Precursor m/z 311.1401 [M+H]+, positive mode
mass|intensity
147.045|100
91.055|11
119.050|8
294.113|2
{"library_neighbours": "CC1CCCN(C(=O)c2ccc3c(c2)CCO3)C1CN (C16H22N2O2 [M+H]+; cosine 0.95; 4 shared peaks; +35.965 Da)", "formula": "C18H18N2O3", "precursor_ion": "C18H19N2O3+", "smiles": "NC(=O)CCN(C(=O)c1ccc2c(c1)CCO2)c1ccccc1", "instrument": "Bruker timsTOF Pro 2", "collision_energy": "stepped 20/40/60 eV", "ccs": "171.8"}
